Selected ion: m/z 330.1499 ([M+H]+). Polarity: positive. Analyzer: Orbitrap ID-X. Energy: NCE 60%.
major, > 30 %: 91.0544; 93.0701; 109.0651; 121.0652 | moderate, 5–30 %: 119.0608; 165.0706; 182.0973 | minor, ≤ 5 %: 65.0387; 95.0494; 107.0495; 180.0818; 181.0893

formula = C22H19NO2
smiles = COc1ccccc1CC(=O)Nc1ccc2c(c1)Cc1ccccc1-2
name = N-(9H-fluoren-2-yl)-2-(2-methoxyphenyl)acetamide
